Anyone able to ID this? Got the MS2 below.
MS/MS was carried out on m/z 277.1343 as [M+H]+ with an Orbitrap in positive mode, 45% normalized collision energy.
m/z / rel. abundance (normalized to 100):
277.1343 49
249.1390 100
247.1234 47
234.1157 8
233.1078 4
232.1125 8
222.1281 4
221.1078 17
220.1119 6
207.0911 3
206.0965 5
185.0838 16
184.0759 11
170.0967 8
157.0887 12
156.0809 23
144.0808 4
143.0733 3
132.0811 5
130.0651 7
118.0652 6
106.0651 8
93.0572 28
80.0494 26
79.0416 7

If [M+H]+ is correct, the neutral compound is 277.1343 - 1.0073 = 276.1270 Da.
5 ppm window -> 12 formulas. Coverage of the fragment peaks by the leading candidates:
C15H17FN2O2 -1.4 ppm, 48%
C10H18ClFN6 +1.7 ppm, 39%
C18H16N2O +2.8 ppm, 99%
C10H17F5N2O +3.3 ppm, 54%
C8H14F2N8O +4.2 ppm, 100%
Parsimony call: C18H16N2O (+2.8 ppm, RDBE 12) beats C8H14F2N8O, which covers the fragments equally but needs more heteroatom kinds.
Subformula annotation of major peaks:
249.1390 C17H17N2+, loss of carbon monoxide (CO)
247.1234 C17H15N2+, loss of formaldehyde (CH2O)
232.1125 C17H14N+, loss of CH3NO
221.1078 C15H13N2+, loss of C3H4O
185.0838 C12H11NO+, loss of C6H6N
184.0759 C12H10NO+, loss of C6H7N
157.0887 C11H11N+, loss of C7H6NO
156.0809 C11H10N+, loss of C7H7NO
80.0494 C5H6N+, loss of C13H11NO
Identity: SC66, C18H16N2O, structure O=C1C(=Cc2ccncc2)CCCC1=Cc1ccncc1.
